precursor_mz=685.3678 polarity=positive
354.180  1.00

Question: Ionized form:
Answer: [2M+Na]+
Question: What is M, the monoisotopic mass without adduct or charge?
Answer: 331.1896
Question: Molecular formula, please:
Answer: C18H25N3O3
Question: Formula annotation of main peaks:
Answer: 354.180 C18H25N3NaO3+
Question: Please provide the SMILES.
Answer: C(=O)(NC(=O)CN1C(C)COC(c2ccccc2)C1C)NC1CC1
Question: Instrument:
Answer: Bruker timsTOF Pro 2
Question: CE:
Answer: 20 eV
Question: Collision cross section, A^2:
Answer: 280.6
